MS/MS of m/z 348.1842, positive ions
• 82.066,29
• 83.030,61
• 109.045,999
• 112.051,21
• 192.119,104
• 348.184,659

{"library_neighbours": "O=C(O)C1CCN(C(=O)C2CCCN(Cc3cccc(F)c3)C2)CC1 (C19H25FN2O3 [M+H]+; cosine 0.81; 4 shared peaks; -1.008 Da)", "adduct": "[M+H]+", "neutral_mass": "347.1758", "formula": "C17H22FN5O2", "diagnostic_ions": "109.045 = fluorobenzyl", "smiles": "Cn1cnn(CC(=O)NC2CCN(Cc3ccc(F)cc3)CC2)c1=O", "instrument": "Bruker timsTOF Pro 2", "collision_energy": "20/40/60 eV combined"}
